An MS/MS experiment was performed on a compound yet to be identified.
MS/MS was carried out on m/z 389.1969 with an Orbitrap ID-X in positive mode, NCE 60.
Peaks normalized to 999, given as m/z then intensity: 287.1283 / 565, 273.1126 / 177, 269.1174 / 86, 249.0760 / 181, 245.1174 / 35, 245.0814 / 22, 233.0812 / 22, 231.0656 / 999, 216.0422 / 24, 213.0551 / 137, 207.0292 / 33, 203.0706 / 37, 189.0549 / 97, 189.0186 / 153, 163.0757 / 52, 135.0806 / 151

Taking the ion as [M+H]+, the neutral mass is 389.1969 - 1.0073 = 388.1896 Da.
5 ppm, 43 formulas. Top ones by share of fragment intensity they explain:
C22H28O6 +2.7 ppm, 100%
C20H30F2O3S +3.2 ppm, 90%
C12H26F2N6O6 +3.7 ppm, 80%
Most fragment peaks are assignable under C22H28O6, so it is kept (+2.7 ppm, RDBE 9).
Top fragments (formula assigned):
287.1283 C17H19O4+, loss of C5H10O2
273.1126 C16H17O4+, loss of C6H12O2
269.1174 C17H17O3+, loss of C5H12O3
249.0760 C13H13O5+, loss of C9H16O
231.0656 C13H11O4+, loss of C9H18O2
213.0551 C13H9O3+, loss of C9H20O3
189.0549 C11H9O3+, loss of C11H20O3
Compound: Isoapetalic acid. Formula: C22H28O6. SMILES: CCCC(CC(=O)O)c1c2c(c(O)c3c1OC(C)C(C)C3=O)C=CC(C)(C)O2.
Chemotaxonomic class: Organoheterocyclic compounds > Benzopyrans > 1-benzopyrans
